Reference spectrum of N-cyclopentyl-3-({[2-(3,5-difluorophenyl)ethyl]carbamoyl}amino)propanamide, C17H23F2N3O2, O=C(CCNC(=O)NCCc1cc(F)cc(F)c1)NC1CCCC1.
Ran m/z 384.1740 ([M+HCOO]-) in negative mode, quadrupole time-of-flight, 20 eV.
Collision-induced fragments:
138.0924 9 C8H12NO-
155.1194 22 C8H15N2O-
198.1250 100 C9H16N3O2-
338.1698 26 C17H22F2N3O2-
384.1747 14
